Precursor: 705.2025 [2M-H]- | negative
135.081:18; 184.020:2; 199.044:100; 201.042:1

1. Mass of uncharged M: 353.1045
2. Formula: C15H19N3O5S
3. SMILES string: COc1cc(C)c(S(=O)(=O)NC(C(=O)O)c2ccnn2C)cc1C
4. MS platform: Bruker timsTOF Pro 2
5. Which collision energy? 60 eV
6. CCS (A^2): 245.0
